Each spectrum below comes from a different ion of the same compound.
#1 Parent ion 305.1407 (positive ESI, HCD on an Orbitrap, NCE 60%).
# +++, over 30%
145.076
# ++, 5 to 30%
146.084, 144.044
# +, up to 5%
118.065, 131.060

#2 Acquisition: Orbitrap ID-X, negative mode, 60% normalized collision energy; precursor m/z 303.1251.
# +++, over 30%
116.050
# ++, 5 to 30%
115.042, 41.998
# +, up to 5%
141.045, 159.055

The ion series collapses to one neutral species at 304.1334 from 305.1407 as [M+H]+; 304.1324 from 303.1251 as [M-H]-.
{"formula": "C18H16N4O", "fragments": "from the [M-H]- precursor, 141.045 C9H5N2-; 116.050 C8H6N-; 115.042 C8H5N-; 41.998 CNO-", "smiles": "Cn1cnc2cc(CNC(=O)c3ccc4cc[nH]c4c3)ccc21", "name": "N-[(1-METHYL-1H-1,3-BENZODIAZOL-5-YL)METHYL]-1H-INDOLE-6-CARBOXAMIDE"}
